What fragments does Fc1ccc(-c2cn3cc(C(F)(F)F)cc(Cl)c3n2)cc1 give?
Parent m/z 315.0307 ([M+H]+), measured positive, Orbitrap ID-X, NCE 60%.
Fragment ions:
mz | Intensity
---: | ---:
89.0383 | 0.04
109.0446 | 0.79
135.0477 | 0.13
252.0433 | 0.04
260.0557 | 0.07
280.0623 | 0.11
295.0249 | 0.06
315.0310 | 1.00
